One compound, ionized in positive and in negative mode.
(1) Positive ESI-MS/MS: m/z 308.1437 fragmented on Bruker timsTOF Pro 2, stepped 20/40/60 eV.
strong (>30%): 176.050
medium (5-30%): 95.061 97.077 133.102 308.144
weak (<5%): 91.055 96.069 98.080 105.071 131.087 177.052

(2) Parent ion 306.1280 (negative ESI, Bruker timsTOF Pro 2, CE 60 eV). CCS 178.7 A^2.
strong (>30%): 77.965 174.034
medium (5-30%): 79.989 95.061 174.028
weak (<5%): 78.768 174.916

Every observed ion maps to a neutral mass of 307.1364 from 308.1437 as [M+H]+, 307.1353 from 306.1280 as [M-H]-.
Formula	C15H21N3O2S
Fragments	from the [M-H]- precursor, 174.034 C5H8N3O2S-; 95.061 C5H7N2-; 77.965 NO2S-
Name	N-[1-(2,3-dimethylphenyl)ethyl]-1,4-dimethyl-1H-pyrazole-5-sulfonamide
Smiles	Cc1cccc(C(C)NS(=O)(=O)c2c(C)cnn2C)c1C
